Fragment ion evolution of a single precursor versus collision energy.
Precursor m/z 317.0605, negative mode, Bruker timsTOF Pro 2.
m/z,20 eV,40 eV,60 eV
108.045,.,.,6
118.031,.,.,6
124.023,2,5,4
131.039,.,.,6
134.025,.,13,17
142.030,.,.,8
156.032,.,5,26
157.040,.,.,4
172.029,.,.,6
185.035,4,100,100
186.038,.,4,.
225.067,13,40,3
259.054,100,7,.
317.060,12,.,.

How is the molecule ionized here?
[M-H]-
Fragment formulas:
259.054 C13H11N2O2S-; 134.025 C7H4NO2-
Elemental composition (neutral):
C15H14N2O4S
Proposed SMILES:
c1(C2CC2)nc(C(=O)Nc2cccc(OCC(=O)O)c2)cs1
